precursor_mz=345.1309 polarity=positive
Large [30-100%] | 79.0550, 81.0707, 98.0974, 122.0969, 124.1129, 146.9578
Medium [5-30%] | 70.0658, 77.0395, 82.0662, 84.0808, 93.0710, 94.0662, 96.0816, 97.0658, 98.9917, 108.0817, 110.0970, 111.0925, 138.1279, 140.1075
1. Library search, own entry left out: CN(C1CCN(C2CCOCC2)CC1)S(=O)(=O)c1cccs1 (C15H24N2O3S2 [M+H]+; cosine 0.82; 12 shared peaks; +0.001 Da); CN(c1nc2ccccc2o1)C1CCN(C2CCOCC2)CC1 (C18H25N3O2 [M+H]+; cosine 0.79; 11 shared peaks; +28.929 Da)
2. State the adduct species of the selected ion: [M+H]+
3. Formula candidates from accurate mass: C15H24N2O3S2 (+2.3 ppm), C10H17ClN10O2 (+3.4 ppm), C17H22F2O3S (-6.2 ppm), C12H26ClN2O5P (-9.2 ppm); 78 CHNOPSFCl formulas within 10 ppm
4. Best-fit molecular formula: C15H24N2O3S2
5. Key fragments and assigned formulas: 124.1129 C8H14N+; 98.0974 C6H12N+; 81.0707 C6H9+
6. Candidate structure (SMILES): c1ccc(S(=O)(=O)NC2CCN(CC3CCC(C)O3)CC2)s1
7. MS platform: Bruker timsTOF Pro 2
8. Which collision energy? 60 eV
9. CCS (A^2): 177.6
